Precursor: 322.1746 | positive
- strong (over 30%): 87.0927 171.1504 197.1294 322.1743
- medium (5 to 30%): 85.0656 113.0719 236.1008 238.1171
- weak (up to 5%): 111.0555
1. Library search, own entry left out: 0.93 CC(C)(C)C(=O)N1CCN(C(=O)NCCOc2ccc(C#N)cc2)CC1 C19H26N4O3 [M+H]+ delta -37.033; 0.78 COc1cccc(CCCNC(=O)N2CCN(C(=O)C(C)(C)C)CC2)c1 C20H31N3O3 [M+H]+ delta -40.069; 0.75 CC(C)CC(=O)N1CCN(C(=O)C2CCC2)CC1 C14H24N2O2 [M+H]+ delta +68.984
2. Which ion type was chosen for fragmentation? [M+H]+
3. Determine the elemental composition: C14H22F3N3O2
4. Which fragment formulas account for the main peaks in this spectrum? 197.1294 C10H17N2O2+, 171.1504 C9H19N2O+, 87.0927 C4H11N2+
5. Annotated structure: CC(C)(C)C(=O)N1CCN(C(=O)NC2(C(F)(F)F)CC2)CC1
6. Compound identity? 4-(2,2-dimethylpropanoyl)-N-[1-(trifluoromethyl)cyclopropyl]piperazine-1-carboxamide
7. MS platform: Bruker timsTOF Pro 2
8. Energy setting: 20 eV
9. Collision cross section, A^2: 168.3
